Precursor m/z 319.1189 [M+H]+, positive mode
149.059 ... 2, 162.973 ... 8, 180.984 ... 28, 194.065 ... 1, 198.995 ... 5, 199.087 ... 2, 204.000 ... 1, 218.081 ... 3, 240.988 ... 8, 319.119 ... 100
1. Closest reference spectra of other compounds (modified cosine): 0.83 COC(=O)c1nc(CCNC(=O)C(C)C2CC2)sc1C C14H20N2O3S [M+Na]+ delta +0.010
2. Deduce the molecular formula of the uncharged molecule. C18H14N4O2
3. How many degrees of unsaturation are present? 14
4. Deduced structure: CCn1cc(-c2nc(-c3ccncc3)no2)c(=O)c2ccccc21
5. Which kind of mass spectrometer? Orbitrap ID-X
6. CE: NCE 20
